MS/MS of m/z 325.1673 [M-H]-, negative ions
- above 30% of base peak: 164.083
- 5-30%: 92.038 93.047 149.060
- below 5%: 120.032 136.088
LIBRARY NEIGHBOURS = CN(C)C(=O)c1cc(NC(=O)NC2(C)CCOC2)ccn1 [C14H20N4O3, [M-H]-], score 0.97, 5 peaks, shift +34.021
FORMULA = C18H22N4O2
FRAGMENTS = 164.083 C8H10N3O-; 120.032 C6H4N2O-; 93.047 C5H5N2-; 92.038 C5H4N2-
GROUPS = amide, urea, benzene ring, pyridine
SMILES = CCc1ccccc1CNC(=O)Nc1ccnc(C(=O)N(C)C)c1
INSTRUMENT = Bruker timsTOF Pro 2
COLLISION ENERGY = 40 eV
CCS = 190.2
